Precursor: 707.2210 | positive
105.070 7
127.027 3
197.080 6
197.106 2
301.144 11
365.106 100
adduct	[2M+Na]+
formula	C17H18N4O2S
smiles	Cc1ccc(CS(=O)(=O)c2nnc(-c3ccccn3)n2CC)cc1
instrument	Bruker timsTOF Pro 2
collision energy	stepped 20/40/60 eV
ccs	259.1
